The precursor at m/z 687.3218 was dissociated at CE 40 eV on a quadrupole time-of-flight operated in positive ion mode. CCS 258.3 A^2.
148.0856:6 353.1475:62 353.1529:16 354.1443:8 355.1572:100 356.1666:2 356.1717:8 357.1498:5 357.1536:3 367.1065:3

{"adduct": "[2M+Na]+", "formula": "C17H24N4OS", "fragments": "355.1572 C17H24N4NaOS+, 148.0856 C6H11N3Na+", "smiles": "CCSc1ccc(C(C)NC(=O)N(C)Cc2cnn(C)c2)cc1"}
